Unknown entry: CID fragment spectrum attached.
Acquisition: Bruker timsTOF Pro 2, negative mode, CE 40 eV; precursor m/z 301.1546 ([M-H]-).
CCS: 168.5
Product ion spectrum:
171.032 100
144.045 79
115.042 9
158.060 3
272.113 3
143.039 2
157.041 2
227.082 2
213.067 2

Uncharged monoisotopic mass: 302.1630. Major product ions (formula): 171.032 C10H5NO2-; 144.045 C9H6NO-. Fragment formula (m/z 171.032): C10H5NO2-. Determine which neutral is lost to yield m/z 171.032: C7H16NO. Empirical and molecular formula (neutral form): C17H22N2O3. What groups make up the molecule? amide; benzene ring; indole; morpholine. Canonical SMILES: CCOc1cccc2[nH]cc(CC(=O)N3CCOC(C)C3)c12.
